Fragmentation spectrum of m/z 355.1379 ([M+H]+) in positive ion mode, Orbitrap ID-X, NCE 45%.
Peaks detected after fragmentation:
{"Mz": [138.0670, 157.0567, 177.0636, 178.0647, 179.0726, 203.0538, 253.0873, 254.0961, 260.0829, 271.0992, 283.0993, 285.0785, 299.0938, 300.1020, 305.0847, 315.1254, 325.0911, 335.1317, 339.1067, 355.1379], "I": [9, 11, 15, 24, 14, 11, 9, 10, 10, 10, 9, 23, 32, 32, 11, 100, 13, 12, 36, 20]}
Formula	C16H17F3N4O2
Smiles	COc1ccc(Nc2ncc(C(F)(F)F)c(NC3CC3)n2)cc1OC
